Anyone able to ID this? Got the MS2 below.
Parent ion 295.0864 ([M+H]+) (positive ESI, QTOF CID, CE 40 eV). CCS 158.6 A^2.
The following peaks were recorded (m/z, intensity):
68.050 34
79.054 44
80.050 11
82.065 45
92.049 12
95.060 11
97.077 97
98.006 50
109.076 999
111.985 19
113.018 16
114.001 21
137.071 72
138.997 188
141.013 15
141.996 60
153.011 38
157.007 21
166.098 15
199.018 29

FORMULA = C12H14N4O3S
SMILES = Cc1cc(C)n(CC(=O)NCc2nc(C(=O)O)cs2)n1
NAME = 2-{[2-(3,5-dimethyl-1H-pyrazol-1-yl)acetamido]methyl}-1,3-thiazole-4-carboxylic acid
